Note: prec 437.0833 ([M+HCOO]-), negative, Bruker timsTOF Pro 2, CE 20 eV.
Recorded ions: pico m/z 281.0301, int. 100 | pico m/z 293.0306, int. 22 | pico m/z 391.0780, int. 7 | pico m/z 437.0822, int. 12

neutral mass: 392.0848
fragments: 391.0780 C17H20BrN4O2-; 281.0301 C12H14BrN2O-
formula: C17H21BrN4O2
rdbe: 9
smiles: Cc1noc(CCNC(=O)NC2CCCCc3cc(Br)ccc32)n1
name: 1-{2-bromo-6,7,8,9-tetrahydro-5H-benzo[7]annulen-5-yl}-3-[2-(3-methyl-1,2,4-oxadiazol-5-yl)ethyl]urea
